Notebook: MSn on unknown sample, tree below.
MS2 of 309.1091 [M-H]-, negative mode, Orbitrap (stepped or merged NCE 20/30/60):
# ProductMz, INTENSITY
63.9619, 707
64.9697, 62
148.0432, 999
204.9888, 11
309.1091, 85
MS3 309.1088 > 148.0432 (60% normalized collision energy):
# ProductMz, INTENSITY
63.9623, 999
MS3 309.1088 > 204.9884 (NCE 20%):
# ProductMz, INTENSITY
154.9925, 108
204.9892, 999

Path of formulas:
C12H19F2N2O3S- -(C7H9F2NO)-> C5H10NO2S-
1. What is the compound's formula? C12H20F2N2O3S
2. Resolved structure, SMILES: O=C(NC1CCC(F)(F)CC1)N1CCCS(=O)(=O)CC1
